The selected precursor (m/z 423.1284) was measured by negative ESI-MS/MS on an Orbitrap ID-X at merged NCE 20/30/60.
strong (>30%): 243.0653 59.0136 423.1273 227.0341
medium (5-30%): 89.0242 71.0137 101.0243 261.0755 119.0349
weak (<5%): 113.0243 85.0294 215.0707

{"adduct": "[M-H]-", "neutral_losses": "C6H10O5 (an anhydrohexose) to 261.0755, C6H12O6 (a hexose) to 243.0653", "diagnostic_ions": "113.0243 = hexuronic-acid or hexose ring fragment; 59.0136 = acetate or sugar cross-ring ion", "formula": "C20H24O10", "rdbe": "9", "class": "Phenylpropanoids and polyketides > Coumarins and derivatives > Furanocoumarins", "groups": "phenol, alcohol, glycoside, benzene ring", "smiles": "CC(C)(OC1OC(CO)C(O)C(O)C1O)C1Cc2cc3ccc(=O)oc3c(O)c2O1", "name": "Isorutarin", "reported_from": "Ruta graveolens, Ruta corsica, Ruta chalepensis"}
